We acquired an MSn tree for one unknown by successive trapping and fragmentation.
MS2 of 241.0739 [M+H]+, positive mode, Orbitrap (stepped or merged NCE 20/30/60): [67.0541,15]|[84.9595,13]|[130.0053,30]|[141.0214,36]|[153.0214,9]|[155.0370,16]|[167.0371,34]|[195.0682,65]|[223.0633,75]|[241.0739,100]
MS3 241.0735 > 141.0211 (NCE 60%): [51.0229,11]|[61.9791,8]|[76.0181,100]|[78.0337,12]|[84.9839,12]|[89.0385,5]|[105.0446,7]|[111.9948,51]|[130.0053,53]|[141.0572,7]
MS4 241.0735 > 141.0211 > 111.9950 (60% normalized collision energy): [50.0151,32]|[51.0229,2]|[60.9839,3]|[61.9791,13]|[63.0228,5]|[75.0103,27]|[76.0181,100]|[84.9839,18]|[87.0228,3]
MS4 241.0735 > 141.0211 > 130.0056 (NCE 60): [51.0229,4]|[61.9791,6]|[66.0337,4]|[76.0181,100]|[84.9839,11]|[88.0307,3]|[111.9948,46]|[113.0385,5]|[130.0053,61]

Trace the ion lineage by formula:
C11H14ClN2O2+ -(C5H8O2)-> C6H6ClN2+ -(CH3N)-> C5H3ClN+
Question: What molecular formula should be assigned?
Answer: C11H13ClN2O2
Question: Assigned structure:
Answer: O=C(O)C1CCCN(c2ncccc2Cl)C1
